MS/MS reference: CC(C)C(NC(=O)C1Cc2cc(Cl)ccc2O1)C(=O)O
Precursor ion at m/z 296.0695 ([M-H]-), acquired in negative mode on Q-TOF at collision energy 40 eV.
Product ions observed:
153.011, 100;
181.006, 35;
116.071, 10;
156.066, 5;
145.029, 4;
117.034, 4;
150.996, 3;
140.003, 3
CCS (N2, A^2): 173.2
